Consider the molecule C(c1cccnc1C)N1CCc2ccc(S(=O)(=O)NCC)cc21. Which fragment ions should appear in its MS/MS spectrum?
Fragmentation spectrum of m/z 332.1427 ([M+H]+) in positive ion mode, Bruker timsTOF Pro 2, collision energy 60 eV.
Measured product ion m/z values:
strong (>30%): 106.0656 [C7H8N+]
medium (5-30%): 77.0390 [C6H5+] 78.0341 [C5H4N+] 79.0545 93.0575 [C6H7N+] 108.0804 [C7H10N+] 118.0654 [C8H8N+]
weak (<5%): 91.0546 [C7H7+] 92.0494 [C6H6N+] 117.0577 [C8H7N+] 131.0733 [C9H9N+]
